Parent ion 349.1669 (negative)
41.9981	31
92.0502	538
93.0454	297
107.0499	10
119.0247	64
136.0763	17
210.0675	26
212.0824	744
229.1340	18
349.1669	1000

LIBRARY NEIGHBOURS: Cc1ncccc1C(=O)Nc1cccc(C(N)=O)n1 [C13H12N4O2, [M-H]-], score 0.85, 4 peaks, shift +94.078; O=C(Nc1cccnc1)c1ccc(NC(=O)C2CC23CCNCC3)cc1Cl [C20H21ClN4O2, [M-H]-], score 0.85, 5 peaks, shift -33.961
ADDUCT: [M-H]-
NEUTRAL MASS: 350.1743
FORMULA: C20H22N4O2
DIAGNOSTIC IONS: 41.9981 = cyanate
GROUPS: amide, secondary amine, benzene ring, pyridine, piperidine
SMILES: O=C(Nc1cccnc1)c1ccc(NC(=O)C2CC23CCNCC3)cc1
INSTRUMENT: Orbitrap ID-X
COLLISION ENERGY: stepped or merged NCE 20/45/60
